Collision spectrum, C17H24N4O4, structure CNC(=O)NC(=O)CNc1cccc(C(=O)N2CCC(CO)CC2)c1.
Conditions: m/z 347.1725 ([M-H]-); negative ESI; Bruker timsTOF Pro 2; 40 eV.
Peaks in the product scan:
strong (>30%): 215.1182 227.1174 290.1512 [C15H20N3O3-]
medium (5-30%): 132.0436 217.1344 [C13H17N2O-] 243.1161 [C14H15N2O2-] 254.1272 273.1224
